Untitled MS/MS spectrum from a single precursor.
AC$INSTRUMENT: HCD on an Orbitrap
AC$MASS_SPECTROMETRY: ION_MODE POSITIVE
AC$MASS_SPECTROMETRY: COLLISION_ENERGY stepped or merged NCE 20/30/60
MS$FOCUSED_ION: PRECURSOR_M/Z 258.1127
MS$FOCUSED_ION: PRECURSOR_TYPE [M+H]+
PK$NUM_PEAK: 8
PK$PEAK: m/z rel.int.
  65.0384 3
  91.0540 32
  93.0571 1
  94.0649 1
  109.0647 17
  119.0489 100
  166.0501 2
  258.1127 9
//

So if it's [M+H]+, the molecule itself is 258.1127 - 1.0073 = 257.1054 Da.
The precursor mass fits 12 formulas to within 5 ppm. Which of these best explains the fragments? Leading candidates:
C15H15NO3 +0.9 ppm, 100%
C8H15N7OS -1.8 ppm, 100%
C12H16FNO4 -3.5 ppm, 100%
C10H16ClN5O +4.2 ppm, 99%
Fragment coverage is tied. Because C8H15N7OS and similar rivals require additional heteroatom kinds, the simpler C15H15NO3 is chosen (+0.9 ppm; RDBE 9).
Fragment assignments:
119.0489 C8H7O+, loss of C7H9NO2
91.0540 C7H7+, loss of C8H9NO3
Cleavage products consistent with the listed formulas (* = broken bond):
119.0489 *C(=O)c1ccc(C)cc1
91.0540 *c1ccc(C)cc1
Chemotaxonomic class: Organic oxygen compounds > Organooxygen compounds > Carbonyl compounds
On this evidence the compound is tolmetin (C15H15NO3), SMILES Cc1ccc(C(=O)c2ccc(CC(=O)O)n2C)cc1.
